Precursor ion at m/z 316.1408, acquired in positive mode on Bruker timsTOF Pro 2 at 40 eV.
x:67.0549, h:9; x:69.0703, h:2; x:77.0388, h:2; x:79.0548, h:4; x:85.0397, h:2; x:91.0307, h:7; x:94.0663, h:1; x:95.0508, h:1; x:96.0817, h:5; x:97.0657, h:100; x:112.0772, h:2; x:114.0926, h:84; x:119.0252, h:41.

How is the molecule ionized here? [M+H]+
Exact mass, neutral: 315.1331
Formula: C15H17N5O3
Looking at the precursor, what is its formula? C15H18N5O3+
Key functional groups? amide; nitrile
Report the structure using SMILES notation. Cc1noc(C(NC(=O)c2cc(C#N)c[nH]2)C2CCOCC2)n1
